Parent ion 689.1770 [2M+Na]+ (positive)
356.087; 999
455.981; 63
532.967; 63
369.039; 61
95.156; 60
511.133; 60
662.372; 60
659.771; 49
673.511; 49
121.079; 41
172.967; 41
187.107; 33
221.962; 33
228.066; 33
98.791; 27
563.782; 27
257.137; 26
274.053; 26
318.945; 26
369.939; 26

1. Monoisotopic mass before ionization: 333.0936
2. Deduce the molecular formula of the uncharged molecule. C19H15N3OS
3. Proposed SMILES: Cc1ccc(-c2c(C)sc3nc(-c4ccccn4)[nH]c(=O)c23)cc1
4. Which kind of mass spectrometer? Bruker timsTOF Pro 2
5. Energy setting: 40 eV
6. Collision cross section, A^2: 291.1
